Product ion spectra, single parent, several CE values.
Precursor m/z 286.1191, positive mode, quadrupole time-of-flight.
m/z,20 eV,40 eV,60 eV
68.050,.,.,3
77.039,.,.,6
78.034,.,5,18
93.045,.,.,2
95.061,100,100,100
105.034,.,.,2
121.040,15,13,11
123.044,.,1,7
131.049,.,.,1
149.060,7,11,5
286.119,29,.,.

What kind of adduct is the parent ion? [M+H]+. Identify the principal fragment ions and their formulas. 149.060 C9H9O2+; 121.040 C6H5N2O+; 95.061 C5H7N2+; 78.034 C5H4N+. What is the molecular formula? C15H15N3O3. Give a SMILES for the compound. N(Cc1ccc2c(c1)OCCO2)C(=O)Nc1ccncc1.
